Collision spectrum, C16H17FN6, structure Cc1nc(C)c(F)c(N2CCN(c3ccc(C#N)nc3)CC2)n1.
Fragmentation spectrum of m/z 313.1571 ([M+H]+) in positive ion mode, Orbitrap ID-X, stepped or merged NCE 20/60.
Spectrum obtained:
m/z,relative abundance
100.056,3
125.051,5
127.066,11
130.040,2
140.074,3
141.082,17
146.071,3
148.087,4
154.077,3
168.093,26
313.157,100
